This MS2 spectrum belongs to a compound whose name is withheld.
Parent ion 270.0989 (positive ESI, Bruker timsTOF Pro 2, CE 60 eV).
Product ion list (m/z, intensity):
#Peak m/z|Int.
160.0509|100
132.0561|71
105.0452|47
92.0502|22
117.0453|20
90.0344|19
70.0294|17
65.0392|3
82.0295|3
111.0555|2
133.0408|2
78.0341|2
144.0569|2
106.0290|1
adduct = [M+H]+
formula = C13H11N5O2
smiles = COc1cc(C(=O)Nc2nc3ccccc3[nH]2)ncn1
name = N-(1H-1,3-benzodiazol-2-yl)-6-methoxypyrimidine-4-carboxamide
